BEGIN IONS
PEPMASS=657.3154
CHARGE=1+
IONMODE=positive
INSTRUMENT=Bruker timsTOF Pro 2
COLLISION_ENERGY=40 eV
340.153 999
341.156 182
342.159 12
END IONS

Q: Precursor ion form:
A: [2M+Na]+
Q: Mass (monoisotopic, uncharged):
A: 317.1627
Q: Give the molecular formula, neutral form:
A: C18H23NO4
